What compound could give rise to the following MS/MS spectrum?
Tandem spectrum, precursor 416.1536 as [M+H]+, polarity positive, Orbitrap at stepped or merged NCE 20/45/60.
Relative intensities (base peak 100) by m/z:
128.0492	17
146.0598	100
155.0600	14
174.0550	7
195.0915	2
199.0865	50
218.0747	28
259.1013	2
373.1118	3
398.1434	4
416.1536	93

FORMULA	C23H21N5OS
NAME	2-{4-[5-(4-METHYL-1,3-THIAZOL-2-YL)PYRIDIN-2-YL]PIPERAZINE-1-CARBONYL}QUINOLINE
SMILES	Cc1csc(-c2ccc(N3CCN(C(=O)c4ccc5ccccc5n4)CC3)nc2)n1
